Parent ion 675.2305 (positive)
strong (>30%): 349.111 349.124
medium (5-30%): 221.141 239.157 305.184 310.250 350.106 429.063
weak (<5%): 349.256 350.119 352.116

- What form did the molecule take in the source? [2M+Na]+
- Best-fit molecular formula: C17H18N4OS
- Identify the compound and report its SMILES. Cc1csc2nc(CC(=O)NC3CCCc4cnccc43)cn12
- Instrument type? Bruker timsTOF Pro 2
- Which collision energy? 20 eV
